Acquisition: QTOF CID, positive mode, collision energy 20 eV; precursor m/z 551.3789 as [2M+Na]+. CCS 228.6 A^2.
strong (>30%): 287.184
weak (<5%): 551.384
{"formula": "C14H24N4O", "fragments": "287.184 C14H24N4NaO+"}
